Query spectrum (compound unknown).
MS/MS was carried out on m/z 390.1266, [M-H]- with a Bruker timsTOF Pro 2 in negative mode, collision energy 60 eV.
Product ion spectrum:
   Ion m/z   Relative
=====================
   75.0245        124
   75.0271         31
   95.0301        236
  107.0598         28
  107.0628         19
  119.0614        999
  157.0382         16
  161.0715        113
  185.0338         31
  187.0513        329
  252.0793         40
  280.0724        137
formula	C22H18FN3O3
groups	amide, lactam, benzene ring, pyridine, aryl fluoride
smiles	c1cc2c(cc1NC(=O)c1cccnc1OCc1ccccc1F)NC(=O)CC2
